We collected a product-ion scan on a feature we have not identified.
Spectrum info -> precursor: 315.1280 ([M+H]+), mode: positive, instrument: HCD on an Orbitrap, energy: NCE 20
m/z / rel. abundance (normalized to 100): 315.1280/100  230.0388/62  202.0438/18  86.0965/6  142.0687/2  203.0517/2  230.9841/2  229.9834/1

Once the [M+H]+ adduct is accounted for, M = 315.1280 - 1.0073 = 314.1207 Da.
Even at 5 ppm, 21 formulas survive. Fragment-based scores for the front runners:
C10H17F3N4O4 +1.7 ppm, 93%
C16H18N4OS +1.9 ppm, 97%
C15H20ClFN2O2 +3.2 ppm, 95%
C14H20FN2O3P +3.7 ppm, 95%
C8H22N6O3S2 +4.0 ppm, 97%
Both C16H18N4OS and C8H22N6O3S2 annotate the same product ions, yet the formula is C16H18N4OS (+1.9 ppm, RDBE 10).
Fragments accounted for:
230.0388 C11H8N3OS+, loss of piperidine (C5H11N)
202.0438 C10H8N3S+, loss of C6H11NO
86.0965 C5H12N+, loss of C11H7N3OS
Portions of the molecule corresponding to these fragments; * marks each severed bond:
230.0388 *C(=O)CSc1ccc(-c2ccncc2)nn1
202.0438 *CSc1ccc(-c2ccncc2)nn1
86.0965 *N1CCCCC1
Match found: C16H18N4OS / O=C(CSc1ccc(-c2ccncc2)nn1)N1CCCCC1
